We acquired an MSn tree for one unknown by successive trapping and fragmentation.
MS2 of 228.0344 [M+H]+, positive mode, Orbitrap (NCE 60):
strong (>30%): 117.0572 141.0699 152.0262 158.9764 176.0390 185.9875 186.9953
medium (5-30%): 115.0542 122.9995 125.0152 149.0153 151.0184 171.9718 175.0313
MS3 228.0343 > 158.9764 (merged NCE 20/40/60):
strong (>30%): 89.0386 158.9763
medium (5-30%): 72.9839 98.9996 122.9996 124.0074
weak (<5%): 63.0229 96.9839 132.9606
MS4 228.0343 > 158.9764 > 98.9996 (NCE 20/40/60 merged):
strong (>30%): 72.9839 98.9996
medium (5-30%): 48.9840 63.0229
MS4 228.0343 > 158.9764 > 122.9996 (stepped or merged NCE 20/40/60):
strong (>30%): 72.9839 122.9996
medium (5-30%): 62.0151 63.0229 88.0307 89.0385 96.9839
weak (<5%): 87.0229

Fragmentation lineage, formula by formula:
C11H12Cl2N+ -(C4H7N)-> C7H5Cl2+ -(C2HCl)-> C5H4Cl+
C11H12Cl2N+ -(C4H7N)-> C7H5Cl2+ -(ClH)-> C7H4Cl+
FORMULA	C11H11Cl2N
SMILES	Clc1ccc(C23CNCC2C3)cc1Cl
NAME	Amitifadine
